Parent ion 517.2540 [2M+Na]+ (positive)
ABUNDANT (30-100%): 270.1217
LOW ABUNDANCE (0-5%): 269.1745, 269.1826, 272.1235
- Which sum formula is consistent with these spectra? C13H17N3O2
- Instrument: Bruker timsTOF Pro 2
- CE: 20/40/60 eV combined
- CCS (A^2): 224.9
